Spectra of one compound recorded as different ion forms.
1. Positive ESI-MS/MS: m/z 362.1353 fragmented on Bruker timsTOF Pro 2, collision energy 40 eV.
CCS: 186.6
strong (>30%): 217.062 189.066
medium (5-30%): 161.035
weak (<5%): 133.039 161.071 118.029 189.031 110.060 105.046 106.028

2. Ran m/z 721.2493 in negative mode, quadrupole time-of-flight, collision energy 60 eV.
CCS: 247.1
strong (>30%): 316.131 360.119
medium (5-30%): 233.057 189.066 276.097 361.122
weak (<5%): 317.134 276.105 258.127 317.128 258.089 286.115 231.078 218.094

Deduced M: 361.1280 from 362.1353 as [M+H]+; 361.1283 from 721.2493 as [2M-H]-.
Deduce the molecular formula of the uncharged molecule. C17H19N3O6
Fragment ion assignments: from the [2M-H]- precursor, 360.119 C17H18N3O6-; 316.131 C16H18N3O4-; 189.066 C10H9N2O2-
Resolved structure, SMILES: CCn1c(=O)[nH]c2cc(C(=O)N3CCOC(CC(=O)O)C3)ccc2c1=O
Name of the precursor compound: 2-[4-(3-ethyl-2,4-dioxo-1,2,3,4-tetrahydroquinazoline-7-carbonyl)morpholin-2-yl]acetic acid
